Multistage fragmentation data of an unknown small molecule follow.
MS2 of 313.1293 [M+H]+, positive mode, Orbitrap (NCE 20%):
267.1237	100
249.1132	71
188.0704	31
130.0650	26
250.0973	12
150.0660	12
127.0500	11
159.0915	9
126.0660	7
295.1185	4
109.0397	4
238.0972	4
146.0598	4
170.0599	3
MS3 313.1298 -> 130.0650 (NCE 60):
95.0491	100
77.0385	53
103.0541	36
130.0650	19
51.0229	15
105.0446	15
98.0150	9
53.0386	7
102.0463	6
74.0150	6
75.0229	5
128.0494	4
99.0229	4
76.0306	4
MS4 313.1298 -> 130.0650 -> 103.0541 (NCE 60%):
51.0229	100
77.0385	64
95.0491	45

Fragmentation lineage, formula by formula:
C16H17N4O3+ -(C7H9N3O3)-> C9H8N+ -(CHN)-> C8H7+
- Write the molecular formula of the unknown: C16H16N4O3
- Structure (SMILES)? Cc1cc(C(=O)NC(Cc2c[nH]c3ccccc23)C(=O)O)n[nH]1
